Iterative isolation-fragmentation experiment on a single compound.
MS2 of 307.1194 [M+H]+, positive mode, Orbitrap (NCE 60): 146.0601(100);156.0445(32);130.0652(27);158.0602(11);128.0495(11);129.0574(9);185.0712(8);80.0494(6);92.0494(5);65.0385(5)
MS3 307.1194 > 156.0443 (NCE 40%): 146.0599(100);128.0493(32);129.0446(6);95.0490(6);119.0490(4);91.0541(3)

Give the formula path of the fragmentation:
C17H15N4O2+ -(C7H9N3O)-> C10H6NO+
FORMULA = C17H14N4O2
SMILES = O=C(c1cncc2ccccc12)N1CCc2c(nc[nH]c2=O)C1
